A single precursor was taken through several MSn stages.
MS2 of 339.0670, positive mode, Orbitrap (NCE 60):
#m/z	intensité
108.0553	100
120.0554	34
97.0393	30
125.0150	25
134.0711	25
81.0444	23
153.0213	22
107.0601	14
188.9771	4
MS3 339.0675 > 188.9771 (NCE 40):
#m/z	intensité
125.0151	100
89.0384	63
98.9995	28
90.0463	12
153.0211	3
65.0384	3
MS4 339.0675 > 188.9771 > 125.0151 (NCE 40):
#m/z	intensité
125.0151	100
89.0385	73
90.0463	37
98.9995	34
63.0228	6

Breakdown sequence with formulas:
C14H16ClN4O2S+ -(C7H10N4)-> C7H6ClO2S+ -(O2S)-> C7H6Cl+
- Identify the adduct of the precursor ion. [M+H]+
- Elemental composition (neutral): C14H15ClN4O2S
- Identify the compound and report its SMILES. Cc1ccc(S(=O)(=O)NC2CN(c3cnccn3)C2)cc1Cl
